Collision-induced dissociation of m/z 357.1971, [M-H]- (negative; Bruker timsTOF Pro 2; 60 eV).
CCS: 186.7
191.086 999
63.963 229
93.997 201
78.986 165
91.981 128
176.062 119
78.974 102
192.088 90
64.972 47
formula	C16H30N4O3S
fragments	191.086 C7H15N2O2S-; 93.997 CH4NO2S-; 63.963 O2S-
smiles	C1CC(NC(=O)N2CCCC(CNS(C)(=O)=O)C2)CCN1C1CC1
